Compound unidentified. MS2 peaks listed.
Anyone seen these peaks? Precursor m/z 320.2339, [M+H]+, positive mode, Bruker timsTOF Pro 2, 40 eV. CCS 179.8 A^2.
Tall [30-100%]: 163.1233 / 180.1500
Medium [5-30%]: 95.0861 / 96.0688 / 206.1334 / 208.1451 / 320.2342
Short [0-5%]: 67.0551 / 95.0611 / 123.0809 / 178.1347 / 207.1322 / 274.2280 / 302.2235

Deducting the [M+H]+ adduct from the precursor gives 320.2339 - 1.0073 = 319.2266 Da.
Accurate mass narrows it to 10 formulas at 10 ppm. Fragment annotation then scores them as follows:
C11H29N9S -0.1 ppm, 43%
C18H29N3O2 +2.0 ppm, 90%
C11H26FN9O +6.9 ppm, 44%
C13H27F2N7 -9.3 ppm, 44%
With C18H29N3O2, the peak at m/z 302.2235 becomes C18H28N3O+; with C13H27F2N7 it stays unassigned.
C18H29N3O2 (+2.0 ppm, RDBE 6) gives the best fit to the product ions.
Consistent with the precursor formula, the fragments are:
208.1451 C11H18N3O+, loss of C7H12O
180.1500 C10H18N3+, loss of C8H12O2
163.1233 C10H15N2+, loss of C8H15NO2
123.0809 C8H11O+, loss of C10H19N3O
96.0688 C5H8N2+, loss of C13H22NO2
95.0861 C7H11+, loss of C11H19N3O2
95.0611 C5H7N2+, loss of C13H23NO2
Cleavage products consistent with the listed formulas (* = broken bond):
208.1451 *C(=O)N1CCC(Cc2nccn2C)CC1
180.1500 *N1CCC(Cc2nccn2C)CC1
163.1233 *CCC(CC*)Cc1nccn1C
123.0809 *C(=O)C(*)C1CCCCC1
Note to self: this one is OC(C(=O)N1CCC(Cc2nccn2C)CC1)C1CCCCC1, C18H29N3O2.
